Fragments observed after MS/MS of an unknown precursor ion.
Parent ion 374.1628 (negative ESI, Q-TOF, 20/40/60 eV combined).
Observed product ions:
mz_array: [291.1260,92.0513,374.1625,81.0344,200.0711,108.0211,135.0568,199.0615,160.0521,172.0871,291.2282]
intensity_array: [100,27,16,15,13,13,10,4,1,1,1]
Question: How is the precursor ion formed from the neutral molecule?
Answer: [M-H]-
Question: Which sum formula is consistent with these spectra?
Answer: C21H21N5O2
Question: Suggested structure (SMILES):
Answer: O=C(Nc1ccc(C(=O)Nc2ccn(Cc3ccccc3)n2)cc1)NC1CC1
